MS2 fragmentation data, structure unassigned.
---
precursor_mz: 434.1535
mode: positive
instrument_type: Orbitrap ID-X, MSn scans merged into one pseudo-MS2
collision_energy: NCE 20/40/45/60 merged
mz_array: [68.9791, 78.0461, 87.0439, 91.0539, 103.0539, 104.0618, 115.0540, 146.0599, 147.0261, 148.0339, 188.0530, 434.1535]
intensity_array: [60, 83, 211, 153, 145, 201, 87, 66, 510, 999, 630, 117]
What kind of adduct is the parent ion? [M+H]+
Determine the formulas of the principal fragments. 188.0530 C11H10NS+, 91.0539 C7H7+, 87.0439 C4H7O2+
Interpret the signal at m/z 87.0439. C4H7O2+
Best-fit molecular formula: C24H23N3O3S
Rings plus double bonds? 15
Annotated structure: Cc1ccc(-c2csc(Cn3nc(CC4OCCCO4)c4ccccc4c3=O)n2)cc1
Which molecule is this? PHT-7.3
